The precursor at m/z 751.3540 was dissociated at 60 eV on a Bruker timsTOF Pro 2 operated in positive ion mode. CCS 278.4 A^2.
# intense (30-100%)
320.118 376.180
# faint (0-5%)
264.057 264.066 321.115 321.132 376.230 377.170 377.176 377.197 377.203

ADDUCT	[2M+H]+
FORMULA	C18H25N5O2S
FRAGMENTS	376.180 C18H26N5O2S+
RDBE	9
